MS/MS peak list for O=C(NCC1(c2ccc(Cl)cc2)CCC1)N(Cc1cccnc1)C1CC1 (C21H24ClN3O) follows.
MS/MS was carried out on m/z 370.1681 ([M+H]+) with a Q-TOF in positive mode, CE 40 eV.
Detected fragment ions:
92.050  37 = C6H6N+; 93.057  18 = C6H7N+; 94.066  23 = C6H8N+; 106.065  9; 108.069  3 = C6H8N2+; 115.055  2 = C9H7+; 117.058  9 = C8H7N+; 119.061  5 = C7H7N2+; 120.069  3 = C7H8N2+; 120.081  7; 121.077  8 = C7H9N2+; 125.016  9 = C7H6Cl+; 130.066  8 = C9H8N+; 132.082  33 = C9H10N+; 147.093  5 = C9H11N2+; 149.108  100; 175.088  26; 342.138  73 = C19H21ClN3O+; 370.170  35 = C21H25ClN3O+
Ion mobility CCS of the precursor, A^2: 181.0
